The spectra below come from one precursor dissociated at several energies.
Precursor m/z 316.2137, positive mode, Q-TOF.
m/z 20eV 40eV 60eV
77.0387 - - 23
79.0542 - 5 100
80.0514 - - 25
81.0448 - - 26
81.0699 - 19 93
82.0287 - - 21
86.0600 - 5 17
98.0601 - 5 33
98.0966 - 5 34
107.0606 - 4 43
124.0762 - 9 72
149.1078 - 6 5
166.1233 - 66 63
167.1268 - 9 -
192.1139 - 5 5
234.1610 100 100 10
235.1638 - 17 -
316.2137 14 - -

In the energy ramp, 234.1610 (C13H20N3O+) starts as the base peak and 79.0542 (C6H7+) ends as it.
Which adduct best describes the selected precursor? [M+H]+. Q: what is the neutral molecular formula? C17H25N5O. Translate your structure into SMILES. Cc1nccn1CCCC(=O)N1CCCCC1Cn1cccn1.
